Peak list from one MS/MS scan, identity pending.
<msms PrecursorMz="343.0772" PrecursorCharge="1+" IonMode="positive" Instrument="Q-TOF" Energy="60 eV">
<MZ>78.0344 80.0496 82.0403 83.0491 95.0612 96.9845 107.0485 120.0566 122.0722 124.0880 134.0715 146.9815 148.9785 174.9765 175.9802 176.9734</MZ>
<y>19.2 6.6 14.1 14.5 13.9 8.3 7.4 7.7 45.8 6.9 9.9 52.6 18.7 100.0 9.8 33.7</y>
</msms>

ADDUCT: [M+H]+
FORMULA: C14H13ClF2N4O2
SMILES: O=C(NCC1CCOC1c1ncn[nH]1)c1c(F)ccc(F)c1Cl
